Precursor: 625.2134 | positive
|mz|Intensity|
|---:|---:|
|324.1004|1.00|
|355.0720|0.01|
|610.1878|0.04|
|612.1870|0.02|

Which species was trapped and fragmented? [2M+Na]+
Monoisotopic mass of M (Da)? 301.1114
Neutral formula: C17H16FNO3
Write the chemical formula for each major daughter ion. 324.1004 C17H16FNNaO3+
Instrument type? Bruker timsTOF Pro 2
Which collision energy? stepped 20/40/60 eV
CCS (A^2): 229.2
